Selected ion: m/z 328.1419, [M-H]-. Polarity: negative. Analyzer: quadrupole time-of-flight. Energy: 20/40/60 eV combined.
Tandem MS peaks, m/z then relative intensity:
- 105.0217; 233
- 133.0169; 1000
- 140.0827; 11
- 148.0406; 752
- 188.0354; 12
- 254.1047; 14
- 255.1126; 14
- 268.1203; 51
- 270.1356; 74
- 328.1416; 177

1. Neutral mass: 329.1488
2. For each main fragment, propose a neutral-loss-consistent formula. 270.1356 C14H16N5O-; 268.1203 C14H14N5O-; 148.0406 C8H6NO2-; 133.0169 C5HN4O-; 105.0217 C4HN4-
3. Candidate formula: C16H19N5O3
4. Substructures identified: amide, methoxy, nitrile, benzene ring
5. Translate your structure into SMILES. COc1cc(C#N)ccc1OCC(=O)Nc1nc(C(C)C)nn1C
